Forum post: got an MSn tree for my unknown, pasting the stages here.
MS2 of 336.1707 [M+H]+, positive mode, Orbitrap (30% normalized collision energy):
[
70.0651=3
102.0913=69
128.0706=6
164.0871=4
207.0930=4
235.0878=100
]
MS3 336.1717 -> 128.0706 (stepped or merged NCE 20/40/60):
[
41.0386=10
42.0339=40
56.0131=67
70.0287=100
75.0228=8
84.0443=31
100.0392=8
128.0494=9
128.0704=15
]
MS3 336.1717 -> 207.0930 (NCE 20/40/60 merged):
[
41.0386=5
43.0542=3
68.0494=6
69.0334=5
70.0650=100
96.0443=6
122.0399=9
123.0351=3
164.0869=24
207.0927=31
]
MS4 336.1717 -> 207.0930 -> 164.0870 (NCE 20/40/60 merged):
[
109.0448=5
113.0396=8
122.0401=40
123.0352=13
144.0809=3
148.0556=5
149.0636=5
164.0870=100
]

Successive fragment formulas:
C17H23FN3O3+ -(C11H13FN2O)-> C6H10NO2+
C17H23FN3O3+ -(C6H11NO2)-> C11H12FN2O+ -(CHNO)-> C10H11FN+
formula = C17H22FN3O3
smiles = C1CCOCCN1C(=O)NC1CCCN(c2ccccc2F)C1=O
